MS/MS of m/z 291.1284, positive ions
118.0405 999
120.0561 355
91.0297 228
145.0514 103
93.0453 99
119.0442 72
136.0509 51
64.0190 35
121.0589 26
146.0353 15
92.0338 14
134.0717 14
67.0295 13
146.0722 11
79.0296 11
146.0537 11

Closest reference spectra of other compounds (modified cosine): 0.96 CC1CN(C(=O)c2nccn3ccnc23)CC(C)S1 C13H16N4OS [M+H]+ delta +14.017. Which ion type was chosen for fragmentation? [M+H]+. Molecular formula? C14H18N4OS. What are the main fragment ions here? 145.0514 C7H5N4+; 120.0561 C6H6N3+; 118.0405 C6H4N3+; 64.0190 C4H2N+. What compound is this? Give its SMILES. CC(C)C1CN(C(=O)c2nccn3ccnc23)CCS1. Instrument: Bruker timsTOF Pro 2. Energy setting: 60 eV.
